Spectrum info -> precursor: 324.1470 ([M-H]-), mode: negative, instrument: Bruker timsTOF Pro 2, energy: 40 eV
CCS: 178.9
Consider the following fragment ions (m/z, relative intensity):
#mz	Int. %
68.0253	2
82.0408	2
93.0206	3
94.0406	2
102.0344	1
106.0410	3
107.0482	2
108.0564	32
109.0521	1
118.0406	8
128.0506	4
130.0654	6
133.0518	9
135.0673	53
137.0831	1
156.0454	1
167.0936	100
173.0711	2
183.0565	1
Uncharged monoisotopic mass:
325.1539
What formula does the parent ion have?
C17H18N5O2-
Assign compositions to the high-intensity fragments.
167.0936 C7H11N4O-, 135.0673 C6H7N4-, 108.0564 C5H6N3-
Peak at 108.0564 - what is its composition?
C5H6N3-
Name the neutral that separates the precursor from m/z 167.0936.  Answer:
C10H7NO
Composition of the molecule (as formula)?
C17H19N5O2
Please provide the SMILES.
COC1CC(c2ncn[nH]2)N(C(=O)CCc2ccc(C#N)cc2)C1
